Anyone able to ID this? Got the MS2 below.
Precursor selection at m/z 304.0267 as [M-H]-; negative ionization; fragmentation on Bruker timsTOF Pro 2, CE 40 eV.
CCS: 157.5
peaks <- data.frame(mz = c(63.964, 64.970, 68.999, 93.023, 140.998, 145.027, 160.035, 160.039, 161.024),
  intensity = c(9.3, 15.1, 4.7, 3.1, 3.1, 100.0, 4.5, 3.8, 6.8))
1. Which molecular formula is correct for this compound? C12H10F3NO3S
2. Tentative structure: O=S(=O)(NCc1ccco1)c1ccccc1C(F)(F)F
